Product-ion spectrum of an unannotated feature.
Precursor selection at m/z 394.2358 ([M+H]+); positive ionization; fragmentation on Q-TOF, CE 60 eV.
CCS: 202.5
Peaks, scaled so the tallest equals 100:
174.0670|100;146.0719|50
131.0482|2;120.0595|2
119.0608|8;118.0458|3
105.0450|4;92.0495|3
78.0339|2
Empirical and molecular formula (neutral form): C21H27N7O
Structure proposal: c12ncc(C(=O)N3CCCC(c4nnc5n4CCCCC5)C3)cc1c(C)nn2C
